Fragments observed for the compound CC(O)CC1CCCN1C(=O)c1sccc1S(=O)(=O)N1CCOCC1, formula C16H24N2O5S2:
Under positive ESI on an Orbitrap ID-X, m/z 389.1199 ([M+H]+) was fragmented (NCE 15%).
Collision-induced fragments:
x:260.004; I:8; assignment:C9H10NO4S2+ | x:284.041; I:9; assignment:C12H14NO3S2+ | x:302.052; I:100; assignment:C12H16NO4S2+ | x:371.109; I:30; assignment:C16H23N2O4S2+ | x:389.120; I:6; assignment:C16H25N2O5S2+
